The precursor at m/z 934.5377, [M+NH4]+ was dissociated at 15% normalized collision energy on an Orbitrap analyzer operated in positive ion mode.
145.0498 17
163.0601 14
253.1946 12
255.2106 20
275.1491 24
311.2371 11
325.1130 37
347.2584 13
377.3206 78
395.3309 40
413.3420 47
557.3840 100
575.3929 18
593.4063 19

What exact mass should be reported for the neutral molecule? 916.5032
What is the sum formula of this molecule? C46H76O18
Major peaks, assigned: 593.4063 C34H57O8+, 575.3929 C34H55O7+, 557.3840 C34H53O6+, 325.1130 C12H21O10+, 275.1491 C13H23O6+
Tentative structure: CC(C)=C(C)CC(OC1OC(CO)C(O)C(O)C1O)C(C)C1CCC2C3CC=C4CC(OC5OC(COC6OC(CO)C(O)C(O)C6O)C(O)C(O)C5O)CC(O)C4(C)C3CCC12C
Name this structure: challenge-130
